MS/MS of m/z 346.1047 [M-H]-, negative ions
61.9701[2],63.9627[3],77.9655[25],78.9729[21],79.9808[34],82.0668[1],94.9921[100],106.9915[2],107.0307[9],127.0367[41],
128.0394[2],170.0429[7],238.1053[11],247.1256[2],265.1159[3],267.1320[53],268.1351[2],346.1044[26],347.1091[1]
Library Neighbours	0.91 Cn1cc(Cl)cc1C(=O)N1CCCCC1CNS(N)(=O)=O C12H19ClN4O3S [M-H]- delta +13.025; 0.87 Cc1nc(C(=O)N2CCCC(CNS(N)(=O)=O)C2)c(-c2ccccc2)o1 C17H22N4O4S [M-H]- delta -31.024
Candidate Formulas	C14H19F2N3O3S (+1.3 ppm), C10H18FN9S2 (+2.6 ppm), C12H21N5O3S2 (+9.8 ppm); 79 CHNOPSFCl formulas within 10 ppm
Formula	C14H19F2N3O3S
Precursor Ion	C14H18F2N3O3S-
Fragments	267.1320 C14H17F2N2O-; 238.1053 C13H14F2NO-; 127.0367 C7H5F2-; 107.0307 C7H4F-; 94.9921 H3N2O2S-; 79.9808 H2NO2S-; 78.9729 HNO2S-; 77.9655 NO2S-
Groups	amide; sulfonamide; benzene ring; piperidine
Smiles	NS(=O)(=O)NCC1CCCN(C(=O)c2ccc(C(F)F)cc2)C1
Instrument	Bruker timsTOF Pro 2
Collision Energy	40 eV
Ccs	175.7
